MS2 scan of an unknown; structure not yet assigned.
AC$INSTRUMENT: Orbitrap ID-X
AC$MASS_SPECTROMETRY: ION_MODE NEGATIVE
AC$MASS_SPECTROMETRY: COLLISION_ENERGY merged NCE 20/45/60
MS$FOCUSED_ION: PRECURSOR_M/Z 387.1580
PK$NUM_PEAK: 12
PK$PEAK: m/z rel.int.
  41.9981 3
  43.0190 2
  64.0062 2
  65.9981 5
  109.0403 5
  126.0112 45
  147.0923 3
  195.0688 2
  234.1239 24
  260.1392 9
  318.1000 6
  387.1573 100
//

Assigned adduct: [M-H]-. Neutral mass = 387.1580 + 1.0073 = 388.1653 Da.
Elemental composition C20H25ClN4O2 (-3.4 ppm, RDBE 10), picked from 55 formulas within 5 ppm.
Formulas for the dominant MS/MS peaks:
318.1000 C16H17ClN3O2-, loss of C4H7N
260.1392 C14H18N3O2-, loss of C6H6ClN
234.1239 C12H16N3O2-, loss of C8H8ClN
147.0923 C9H11N2-, loss of C11H13ClN2O2
126.0112 C6H5ClN-, loss of C14H19N3O2
109.0403 C5H5N2O-, loss of C15H19ClN2O
Match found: C20H25ClN4O2 / O=c1cc(N2CCN(c3cccc(Cl)c3)CC2)[nH]c(=O)n1C1CCCCC1
